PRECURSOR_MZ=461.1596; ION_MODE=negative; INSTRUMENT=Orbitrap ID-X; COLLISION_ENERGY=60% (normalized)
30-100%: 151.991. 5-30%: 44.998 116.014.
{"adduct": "[M+HCOO]-", "neutral_mass": "416.1615", "candidate_formulas": "C21H25ClN4O3 (-0.3 ppm), C18H28N2O7S (-0.8 ppm), C14H31Cl2N6O2P (-2.2 ppm); 84 CHNOPSFCl formulas within 5 ppm", "formula": "C21H25ClN4O3", "fragments": "151.991 C7H3ClNO-; 116.014 C7H2NO-", "class": "Benzenoids / Phenol ethers", "smiles": "CC1(C)C(NC(=O)c2cnn(CCO)c2)C(C)(C)C1Oc1ccc(C#N)c(Cl)c1", "name": "Androgen receptor antagonist 1"}
